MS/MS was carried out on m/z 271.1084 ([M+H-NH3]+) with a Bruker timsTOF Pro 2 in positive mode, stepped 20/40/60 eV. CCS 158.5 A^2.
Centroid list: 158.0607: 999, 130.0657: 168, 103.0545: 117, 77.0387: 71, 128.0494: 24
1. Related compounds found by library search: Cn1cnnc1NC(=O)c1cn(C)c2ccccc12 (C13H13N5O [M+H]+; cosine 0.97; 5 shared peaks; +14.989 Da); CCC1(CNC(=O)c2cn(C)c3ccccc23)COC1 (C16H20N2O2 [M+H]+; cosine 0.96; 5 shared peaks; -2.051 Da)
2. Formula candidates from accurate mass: C10H20F3N3OS (-0.9 ppm), C15H17N3O3 (+2.4 ppm), C13H22NO4P (-3.4 ppm), C14H22ClNO3 (-4.0 ppm), C10H23FNO5P (-7.4 ppm); 27 CHNOPSFCl formulas within 10 ppm
3. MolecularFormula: C15H17N3O3
4. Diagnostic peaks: 130.0657 = indolylmethyl (quinolinium); 77.0387 = phenyl
5. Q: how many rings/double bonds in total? 9
6. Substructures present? amide, benzene ring, indole, morpholine
7. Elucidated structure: Cn1cc(C(=O)N2CCOCC2C(N)=O)c2ccccc21
8. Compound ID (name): 4-(1-methyl-1H-indole-3-carbonyl)morpholine-3-carboxamide
